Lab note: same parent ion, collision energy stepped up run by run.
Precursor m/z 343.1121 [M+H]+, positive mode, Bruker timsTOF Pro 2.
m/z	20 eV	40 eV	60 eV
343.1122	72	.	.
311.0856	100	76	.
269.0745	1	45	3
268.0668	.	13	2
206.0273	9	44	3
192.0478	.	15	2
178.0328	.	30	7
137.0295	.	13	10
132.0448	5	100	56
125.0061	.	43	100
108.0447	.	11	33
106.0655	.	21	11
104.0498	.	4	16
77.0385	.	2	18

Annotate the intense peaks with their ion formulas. 311.0856 C17H15N2O2S+; 269.0745 C15H13N2OS+; 268.0668 C15H12N2OS+; 206.0273 C10H8NO2S+; 178.0328 C9H8NOS+; 137.0295 C7H7NS+; 132.0448 C8H6NO+; 106.0655 C7H8N+. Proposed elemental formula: C18H18N2O3S. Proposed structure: C(=O)(Nc1ccccc1COC)c1sc(-c2ccc(C)o2)nc1C.
